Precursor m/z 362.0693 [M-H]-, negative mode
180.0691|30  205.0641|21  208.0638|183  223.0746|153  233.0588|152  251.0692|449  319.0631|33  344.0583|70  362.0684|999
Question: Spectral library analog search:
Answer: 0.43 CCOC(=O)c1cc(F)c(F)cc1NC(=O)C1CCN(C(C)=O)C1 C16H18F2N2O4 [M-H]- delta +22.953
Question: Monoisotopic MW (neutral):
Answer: 363.0775
Question: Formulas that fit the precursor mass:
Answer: C10H20ClFN3O6P (+1.0 ppm), C14H14F4N3O2P (+1.7 ppm), C20H14ClN3O2 (-2.4 ppm), C14H19Cl2F4NO (-3.9 ppm), C10H17N7O4S2 (-4.9 ppm); 58 CHNOPSFCl formulas within 5 ppm
Question: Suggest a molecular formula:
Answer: C20H14ClN3O2
Question: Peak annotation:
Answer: 344.0583 C20H11ClN3O-, 319.0631 C19H12ClN2O-, 251.0692 C14H9N3O2-, 223.0746 C13H9N3O-
Question: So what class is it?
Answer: Phenylbenzimidazoles
Question: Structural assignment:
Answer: O=C(N)c1ccc2nc(-c3ccc(Oc4ccc(Cl)cc4)cc3)[nH]c2c1
Question: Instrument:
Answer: Orbitrap ID-X
Question: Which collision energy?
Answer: NCE 20/60 merged
